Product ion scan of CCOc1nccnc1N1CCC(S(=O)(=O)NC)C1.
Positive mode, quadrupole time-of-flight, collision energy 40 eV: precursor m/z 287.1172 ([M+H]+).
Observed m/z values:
80.0506 27
94.0659 40
95.0247 61
97.0402 72
119.0614 64
122.0352 57
124.0517 42
135.0560 93
136.0518 85
136.0881 50
137.0716 60
146.0717 64
147.0571 163
148.0507 24
148.0875 30
149.0596 83
152.0829 66
162.0671 64
164.0829 999
192.1140 104
